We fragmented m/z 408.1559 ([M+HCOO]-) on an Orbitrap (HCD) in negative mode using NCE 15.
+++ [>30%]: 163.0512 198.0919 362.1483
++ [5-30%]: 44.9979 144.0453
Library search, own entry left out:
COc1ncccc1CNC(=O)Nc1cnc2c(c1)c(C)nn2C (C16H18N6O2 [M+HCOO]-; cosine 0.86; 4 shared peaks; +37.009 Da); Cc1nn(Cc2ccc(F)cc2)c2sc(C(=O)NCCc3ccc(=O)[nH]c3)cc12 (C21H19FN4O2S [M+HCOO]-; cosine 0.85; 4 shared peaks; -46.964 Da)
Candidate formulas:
C13H22F5N3O3 (-1.2 ppm), C21H21N3O3 (-1.6 ppm), C15H26ClF4NO2 (-3.1 ppm), C10H23F2N5O7 (+3.1 ppm), C14H26FN5OS2 (+3.9 ppm); 33 CHNOPSFCl formulas within 5 ppm
Q: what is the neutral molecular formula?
C21H21N3O3
Assign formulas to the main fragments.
198.0919 C13H12NO-; 163.0512 C8H7N2O2-; 144.0453 C9H6NO-
NP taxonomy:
Alkaloids > Anthranilic acid alkaloids
Structure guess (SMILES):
N12CCC=C1C(=O)N1C=CC(C)(C)C3(CC1C2=O)Nc1ccccc1C3=O
Structure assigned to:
Austamide
Most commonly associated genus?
Aspergillus
